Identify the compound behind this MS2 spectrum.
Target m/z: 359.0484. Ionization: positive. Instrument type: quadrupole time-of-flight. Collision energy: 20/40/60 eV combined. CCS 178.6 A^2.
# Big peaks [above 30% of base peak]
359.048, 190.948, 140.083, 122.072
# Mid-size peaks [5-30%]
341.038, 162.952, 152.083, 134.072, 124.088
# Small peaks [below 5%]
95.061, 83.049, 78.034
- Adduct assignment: [M+H]+
- Monoisotopic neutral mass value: 358.0400
- Formula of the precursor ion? C14H14Cl2FN4O2+
- Ion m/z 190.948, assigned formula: C7H2Cl2FO+
- Based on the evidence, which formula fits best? C14H13Cl2FN4O2
- Substructures: amide, benzene ring, aryl fluoride, aryl chloride
- Give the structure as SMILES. O=C(NCC1CCOC1c1ncn[nH]1)c1cc(F)c(Cl)cc1Cl
